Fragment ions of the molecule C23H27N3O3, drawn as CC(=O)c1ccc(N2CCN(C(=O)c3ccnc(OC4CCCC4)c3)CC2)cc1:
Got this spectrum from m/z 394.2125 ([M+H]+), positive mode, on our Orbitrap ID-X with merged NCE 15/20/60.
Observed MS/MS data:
94.0286:11[C5H4NO+] 120.0806:8[C8H10N+] 122.0234:42[C6H4NO2+] 161.1071:6[C10H13N2+] 191.0813:11[C10H11N2O2+] 241.0969:25[C14H13N2O2+] 284.1393:100[C16H18N3O2+] 326.1496:82[C18H20N3O3+]
